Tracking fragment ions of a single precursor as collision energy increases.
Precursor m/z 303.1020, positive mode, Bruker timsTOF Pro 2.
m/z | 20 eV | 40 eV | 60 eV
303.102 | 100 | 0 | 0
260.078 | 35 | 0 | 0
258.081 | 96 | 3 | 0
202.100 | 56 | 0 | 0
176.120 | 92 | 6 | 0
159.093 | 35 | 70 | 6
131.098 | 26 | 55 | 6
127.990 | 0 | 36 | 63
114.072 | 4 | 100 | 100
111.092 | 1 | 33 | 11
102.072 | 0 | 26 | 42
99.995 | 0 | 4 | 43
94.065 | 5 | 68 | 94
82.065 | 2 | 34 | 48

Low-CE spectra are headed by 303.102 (C12H17ClFN4O2+); high-CE spectra are headed by 114.072 (C6H9FN+).
Which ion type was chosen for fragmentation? [M+H]+. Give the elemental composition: C12H16ClFN4O2. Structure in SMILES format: c1c(Cl)c[nH]c1C(=O)NCC1CC(F)CN1CC(N)=O. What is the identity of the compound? N-{[(2S,4S)-1-(carbamoylmethyl)-4-fluoropyrrolidin-2-yl]methyl}-4-chloro-1H-pyrrole-2-carboxamide.
